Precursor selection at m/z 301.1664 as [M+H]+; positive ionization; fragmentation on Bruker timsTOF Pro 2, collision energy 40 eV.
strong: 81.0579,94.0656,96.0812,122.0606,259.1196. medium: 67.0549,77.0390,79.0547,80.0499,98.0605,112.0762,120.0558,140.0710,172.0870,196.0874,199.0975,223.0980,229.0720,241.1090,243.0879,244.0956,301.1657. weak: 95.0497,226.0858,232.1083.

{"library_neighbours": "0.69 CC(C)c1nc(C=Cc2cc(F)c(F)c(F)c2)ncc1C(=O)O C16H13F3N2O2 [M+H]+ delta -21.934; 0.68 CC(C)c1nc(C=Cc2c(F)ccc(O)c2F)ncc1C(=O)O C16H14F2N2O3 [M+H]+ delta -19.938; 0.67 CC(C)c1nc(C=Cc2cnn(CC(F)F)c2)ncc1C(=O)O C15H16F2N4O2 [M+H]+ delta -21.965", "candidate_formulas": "C9H20N10S (-0.6 ppm), C16H20N4O2 (+1.7 ppm), C10H22F2N4O4 (-6.0 ppm), C11H20F4N4O (+6.0 ppm), C13H24N4O2S (-9.6 ppm); 26 CHNOPSFCl formulas within 10 ppm", "formula": "C16H20N4O2", "smiles": "CC(C)c1nc(C=Cc2cnn(C(C)C)c2)ncc1C(=O)O"}
